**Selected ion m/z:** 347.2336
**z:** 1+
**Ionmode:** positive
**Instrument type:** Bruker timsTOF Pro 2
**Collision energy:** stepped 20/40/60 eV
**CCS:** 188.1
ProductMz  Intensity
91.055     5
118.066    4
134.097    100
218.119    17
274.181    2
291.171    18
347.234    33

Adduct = [M+H]+
Candidate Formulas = C20H30N2O3 (+2.0 ppm), C18H35O4P (-2.8 ppm), C20H33ClF2 (+7.0 ppm), C18H29F3N2O (+9.0 ppm); 20 CHNOPSFCl formulas within 10 ppm
Formula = C20H30N2O3
Name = tert-butyl 1-[2-(dimethylamino)-2-phenylacetyl]piperidine-4-carboxylate
Smiles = CN(C)C(C(=O)N1CCC(C(=O)OC(C)(C)C)CC1)c1ccccc1
